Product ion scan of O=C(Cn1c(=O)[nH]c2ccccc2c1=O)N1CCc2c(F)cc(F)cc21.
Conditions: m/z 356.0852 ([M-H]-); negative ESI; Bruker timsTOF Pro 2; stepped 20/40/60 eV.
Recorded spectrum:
127.0363  30
152.0317  277
154.0476  251
156.0328  21
157.0411  799
201.0312  999
356.0849  337
